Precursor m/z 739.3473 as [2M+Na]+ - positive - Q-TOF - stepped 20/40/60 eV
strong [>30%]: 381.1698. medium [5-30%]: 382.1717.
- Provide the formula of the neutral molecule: C22H22N4O
- Formula, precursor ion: C44H44N8NaO2+
